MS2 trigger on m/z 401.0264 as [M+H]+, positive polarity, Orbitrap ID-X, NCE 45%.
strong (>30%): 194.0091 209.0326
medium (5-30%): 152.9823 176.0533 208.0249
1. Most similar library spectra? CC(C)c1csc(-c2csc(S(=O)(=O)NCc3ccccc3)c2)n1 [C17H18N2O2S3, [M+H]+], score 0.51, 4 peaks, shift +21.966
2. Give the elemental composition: C16H14F2N2O2S3
3. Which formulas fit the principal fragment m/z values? 209.0326 C10H11NS2+, 208.0249 C10H10NS2+, 194.0091 C9H8NS2+
4. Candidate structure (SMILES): CCc1nc(-c2cc(S(=O)(=O)Nc3ccc(F)cc3F)c(C)s2)cs1
